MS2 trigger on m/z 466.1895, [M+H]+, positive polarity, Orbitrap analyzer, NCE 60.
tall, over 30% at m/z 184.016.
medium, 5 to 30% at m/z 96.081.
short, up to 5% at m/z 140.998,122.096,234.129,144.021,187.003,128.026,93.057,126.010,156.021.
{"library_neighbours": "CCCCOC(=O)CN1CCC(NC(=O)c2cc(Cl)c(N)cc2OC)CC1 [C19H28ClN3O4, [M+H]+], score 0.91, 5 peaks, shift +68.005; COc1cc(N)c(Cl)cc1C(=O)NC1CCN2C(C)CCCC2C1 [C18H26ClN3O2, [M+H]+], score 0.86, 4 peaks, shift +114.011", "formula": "C23H29ClFN3O4", "fragments": "184.016 C8H7ClNO2+; 122.096 C8H12N+; 96.081 C6H10N+", "class": "Benzene and substituted derivatives / Benzoic acids and derivatives", "smiles": "COc1cc(N)c(Cl)cc1C(=O)NC1CCN(CCCOc2ccc(F)cc2)CC1OC", "name": "cisapride"}
